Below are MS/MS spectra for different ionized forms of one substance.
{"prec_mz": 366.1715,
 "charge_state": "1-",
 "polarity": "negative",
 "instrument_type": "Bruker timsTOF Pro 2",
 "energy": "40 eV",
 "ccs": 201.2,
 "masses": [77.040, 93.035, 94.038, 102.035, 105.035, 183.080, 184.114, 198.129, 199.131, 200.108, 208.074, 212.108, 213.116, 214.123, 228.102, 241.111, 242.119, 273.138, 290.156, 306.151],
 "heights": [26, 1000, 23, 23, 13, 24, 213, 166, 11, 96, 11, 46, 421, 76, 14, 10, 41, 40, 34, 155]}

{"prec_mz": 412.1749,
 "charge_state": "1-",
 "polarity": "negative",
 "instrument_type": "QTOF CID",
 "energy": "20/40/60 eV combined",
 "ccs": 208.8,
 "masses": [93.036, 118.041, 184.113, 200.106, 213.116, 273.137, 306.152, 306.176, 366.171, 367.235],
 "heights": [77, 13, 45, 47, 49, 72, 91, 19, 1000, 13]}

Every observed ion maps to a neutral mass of 367.1788 from 366.1715 as [M-H]-, 367.1767 from 412.1749 as [M+HCOO]-.
formula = C22H25NO4
fragments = from the [M-H]- precursor, 306.151 C20H20NO2-, 213.116 C14H15NO-, 198.129 C14H16N-, 184.114 C13H14N-, 93.035 C6H5O-
smiles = COC(=O)C1(NC(=O)c2ccc(COc3ccccc3)cc2)CCCCC1
